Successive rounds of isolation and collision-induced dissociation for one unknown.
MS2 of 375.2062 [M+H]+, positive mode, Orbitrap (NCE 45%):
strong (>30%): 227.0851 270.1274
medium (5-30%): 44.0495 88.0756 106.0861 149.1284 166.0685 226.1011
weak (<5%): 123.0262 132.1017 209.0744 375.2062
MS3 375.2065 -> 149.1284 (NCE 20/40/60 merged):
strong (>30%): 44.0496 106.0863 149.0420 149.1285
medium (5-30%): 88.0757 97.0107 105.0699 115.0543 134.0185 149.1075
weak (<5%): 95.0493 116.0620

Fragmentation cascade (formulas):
C16H31N4O4S+ -(C10H14N2O2S)-> C6H17N2O2+
Formula	C16H30N4O4S
Smiles	NCCOCCOCCNC(=O)CCCCC1SCC2NC(=O)NC21
